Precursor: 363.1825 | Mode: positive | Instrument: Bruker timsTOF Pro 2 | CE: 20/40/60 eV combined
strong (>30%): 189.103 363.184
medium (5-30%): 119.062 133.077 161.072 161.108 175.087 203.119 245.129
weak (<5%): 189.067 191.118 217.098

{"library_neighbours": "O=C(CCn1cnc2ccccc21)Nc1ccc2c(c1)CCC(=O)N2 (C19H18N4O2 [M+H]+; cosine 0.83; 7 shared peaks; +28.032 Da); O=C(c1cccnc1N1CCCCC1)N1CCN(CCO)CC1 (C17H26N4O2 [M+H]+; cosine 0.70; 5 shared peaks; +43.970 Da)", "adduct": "[M+H]+", "formula": "C21H22N4O2", "fragments": "245.129 C14H17N2O2+; 203.119 C12H15N2O+; 189.103 C11H13N2O+; 175.087 C10H11N2O+; 161.108 C10H13N2+; 161.072 C9H9N2O+; 133.077 C8H9N2+; 119.062 C7H7N2+", "smiles": "CCN1C(=O)CCc2cc(NC(=O)CCn3cnc4ccccc43)ccc21"}
